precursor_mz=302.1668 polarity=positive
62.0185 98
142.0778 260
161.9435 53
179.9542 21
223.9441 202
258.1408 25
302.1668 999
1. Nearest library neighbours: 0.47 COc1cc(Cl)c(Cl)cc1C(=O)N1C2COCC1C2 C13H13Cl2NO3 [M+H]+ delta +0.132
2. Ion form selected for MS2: [M+H]+
3. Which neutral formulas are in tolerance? C17H20FN3O (+1.6 ppm), C14H21F2N3O2 (-2.2 ppm), C9H24FN5O3S (+3.8 ppm), C16H25ClFNO (-4.5 ppm); 9 CHNOPSFCl formulas within 5 ppm
4. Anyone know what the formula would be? C17H20FN3O
5. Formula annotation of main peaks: 142.0778 C6H9FN3+
6. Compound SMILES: CCc1ncnc(NCC2(c3ccccc3)CC(O)C2)c1F
7. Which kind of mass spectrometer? Orbitrap ID-X
8. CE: NCE 20
